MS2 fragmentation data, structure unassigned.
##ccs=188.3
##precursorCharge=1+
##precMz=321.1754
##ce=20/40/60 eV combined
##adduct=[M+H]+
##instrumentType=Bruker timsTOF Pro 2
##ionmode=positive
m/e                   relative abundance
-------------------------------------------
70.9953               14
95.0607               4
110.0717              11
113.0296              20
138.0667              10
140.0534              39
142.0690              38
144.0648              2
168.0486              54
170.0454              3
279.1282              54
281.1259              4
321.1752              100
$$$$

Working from [M+H]+: M = 321.1754 - 1.0073 = 320.1681 Da.
Mass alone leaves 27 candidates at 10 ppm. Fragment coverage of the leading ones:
C13H25FN4O2S -0.3 ppm, 76%
C14H29N2O2PS -1.9 ppm, 67%
C16H24N4OS +3.3 ppm, 97%
C13H28N4OS2 -7.3 ppm, 50%
Note: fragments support C16H24N4OS best. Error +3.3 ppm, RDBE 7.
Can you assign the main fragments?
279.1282 C13H19N4OS+, loss of propene (C3H6)
168.0486 C8H10NOS+, loss of C8H15N3
142.0690 C7H12NS+, loss of C9H13N3O
140.0534 C7H10NS+, loss of C9H15N3O
138.0667 C6H8N3O+, loss of C10H17NS
113.0296 C5H7NS+, loss of C11H18N3O
110.0717 C5H8N3+, loss of C11H17NOS
Portions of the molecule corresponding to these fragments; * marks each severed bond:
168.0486 *C(=O)c1sc(CCC)nc1C
142.0690 *c1sc(CCC)nc1C
140.0534 *c1sc(CCC)nc1C
138.0667 *C(=O)Nc1c(C)nn(*)c1C
The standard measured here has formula C16H24N4OS and structure O=C(Nc1c(C)nn(C(C)C)c1C)c1sc(CCC)nc1C.
